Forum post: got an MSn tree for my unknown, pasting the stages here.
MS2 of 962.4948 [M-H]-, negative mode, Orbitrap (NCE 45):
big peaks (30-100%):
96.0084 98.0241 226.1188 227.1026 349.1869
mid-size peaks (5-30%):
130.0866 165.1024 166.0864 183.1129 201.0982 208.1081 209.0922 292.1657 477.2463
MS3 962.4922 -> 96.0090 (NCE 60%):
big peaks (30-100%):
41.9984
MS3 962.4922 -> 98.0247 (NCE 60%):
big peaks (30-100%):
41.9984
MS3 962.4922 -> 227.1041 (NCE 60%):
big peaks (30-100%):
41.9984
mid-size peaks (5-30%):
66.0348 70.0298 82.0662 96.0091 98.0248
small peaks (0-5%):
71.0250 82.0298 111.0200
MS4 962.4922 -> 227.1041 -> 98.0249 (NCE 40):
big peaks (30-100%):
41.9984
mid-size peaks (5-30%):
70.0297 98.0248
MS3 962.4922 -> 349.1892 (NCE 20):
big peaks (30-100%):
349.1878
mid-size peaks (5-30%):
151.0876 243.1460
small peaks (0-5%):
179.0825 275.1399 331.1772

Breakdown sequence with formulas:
C43H68N11O14- -(C33H53N9O10)-> C10H15N2O4-
So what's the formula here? C43H69N11O14
Predicted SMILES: C(CO)(NC(=O)C(CC(C)C)NC(=O)C(N)Cc1ccc(O)cc1)C(=O)NCC(=O)NC(C)C(=O)NC(CC(N)=O)C(=O)NC(CC(C)C)C(=O)NC(CC(N)=O)C(=O)NC(CC(C)C)C(=O)O
Any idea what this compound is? Carcinoembryonic Antigen CEA
